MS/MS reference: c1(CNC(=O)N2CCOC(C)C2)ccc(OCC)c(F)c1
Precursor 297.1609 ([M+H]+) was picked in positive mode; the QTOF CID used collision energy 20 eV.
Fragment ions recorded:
[128.071, 100%] [153.072, 64%] [125.040, 28%] [102.092, 26%] [157.098, 22%]
[297.163, 6%]
Ion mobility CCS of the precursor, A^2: 173.4
